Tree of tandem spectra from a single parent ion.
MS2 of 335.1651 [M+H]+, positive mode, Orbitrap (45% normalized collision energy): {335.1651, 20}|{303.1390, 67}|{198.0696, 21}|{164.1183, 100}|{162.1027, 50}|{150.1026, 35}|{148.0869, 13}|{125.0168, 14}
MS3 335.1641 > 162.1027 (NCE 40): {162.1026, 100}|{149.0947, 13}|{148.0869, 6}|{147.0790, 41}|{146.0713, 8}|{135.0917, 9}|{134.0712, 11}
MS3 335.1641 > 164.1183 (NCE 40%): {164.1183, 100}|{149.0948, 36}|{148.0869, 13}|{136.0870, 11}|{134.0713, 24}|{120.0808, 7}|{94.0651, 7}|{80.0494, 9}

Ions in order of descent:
C15H23N6OS+ -(C6H11N3OS)-> C9H12N3+
C15H23N6OS+ -(C6H9N3OS)-> C9H14N3+
formula	C15H22N6OS
smiles	n1sc(N2CCN(c3ncnc(C)c3CC)CC2)nc1COC
